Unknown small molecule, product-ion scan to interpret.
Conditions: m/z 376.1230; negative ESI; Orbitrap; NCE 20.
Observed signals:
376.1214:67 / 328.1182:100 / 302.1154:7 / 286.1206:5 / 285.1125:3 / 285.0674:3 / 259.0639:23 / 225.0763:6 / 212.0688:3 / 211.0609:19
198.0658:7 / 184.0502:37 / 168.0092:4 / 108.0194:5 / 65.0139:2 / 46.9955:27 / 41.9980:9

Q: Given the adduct [M-H]-, what is the neutral mass? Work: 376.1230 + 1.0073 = 377.1303 Da.
Searched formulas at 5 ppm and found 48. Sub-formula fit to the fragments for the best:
C17H17F2N5O3 +0.9 ppm, 88%
C20H19N5OS -2.0 ppm, 99%
C12H21ClFN9S -2.8 ppm, 90%
Annotation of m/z 286.1206 as C18H14N4- requires C20H19N5OS; C12H21ClFN9S cannot supply it.
Fragments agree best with C20H19N5OS, which has 14 rings plus double bonds and a -2.0 ppm error.
Peak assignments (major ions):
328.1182 C19H14N5O-, loss of methanethiol (CH4S)
286.1206 C18H14N4-, loss of C2H4NOS
285.1125 C18H13N4-, loss of C2H5NOS
225.0763 C12H9N4O-, loss of C8H9NS
46.9955 CH3S-, loss of C19H15N5O
Best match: CSc1nn(Cc2ccccc2)c(N)c1-c1nc(-c2cccc(C)c2)no1 [C20H19N5OS]
